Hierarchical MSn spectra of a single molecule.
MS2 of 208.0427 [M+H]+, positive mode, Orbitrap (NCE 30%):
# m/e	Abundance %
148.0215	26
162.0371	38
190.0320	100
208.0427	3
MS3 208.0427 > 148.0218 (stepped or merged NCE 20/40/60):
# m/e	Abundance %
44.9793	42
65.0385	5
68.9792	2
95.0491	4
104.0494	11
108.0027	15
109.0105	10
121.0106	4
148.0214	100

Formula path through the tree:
C10H10NO2S+ -(C2H4O2)-> C8H6NS+
Elemental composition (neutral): C10H9NO2S. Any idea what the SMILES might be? O=C(O)CCc1nc2ccccc2s1.
